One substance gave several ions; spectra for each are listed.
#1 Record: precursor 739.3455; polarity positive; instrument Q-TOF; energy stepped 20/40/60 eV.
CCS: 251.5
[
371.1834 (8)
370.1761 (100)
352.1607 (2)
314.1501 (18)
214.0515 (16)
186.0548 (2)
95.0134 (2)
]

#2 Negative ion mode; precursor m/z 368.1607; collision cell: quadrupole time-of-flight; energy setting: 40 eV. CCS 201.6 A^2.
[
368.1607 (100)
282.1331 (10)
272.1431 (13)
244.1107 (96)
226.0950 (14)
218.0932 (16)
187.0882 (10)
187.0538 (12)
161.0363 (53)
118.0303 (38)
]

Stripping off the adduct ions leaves 369.1691 from 739.3455 as [2M+H]+; 369.1680 from 368.1607 as [M-H]-.
- What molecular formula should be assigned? C20H23N3O4
- Fragmentation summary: from the [2M+H]+ precursor, 370.1761 C20H24N3O4+, 314.1501 C17H20N3O3+, 214.0515 C12H8NO3+
- Structure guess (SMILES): CCC(=O)N1CCCN(C(=O)c2cccc(NC(=O)c3ccco3)c2)CC1
